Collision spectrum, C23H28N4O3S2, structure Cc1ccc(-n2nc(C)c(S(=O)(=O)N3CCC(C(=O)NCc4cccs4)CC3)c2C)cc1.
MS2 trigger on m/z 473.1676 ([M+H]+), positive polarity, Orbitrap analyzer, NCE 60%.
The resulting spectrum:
mz = 53.0383, 91.0539, 97.0102, 120.0803, 132.0804, 185.1072, 187.1225, 249.0690
Relative = 2, 2, 100, 7, 30, 8, 7, 9
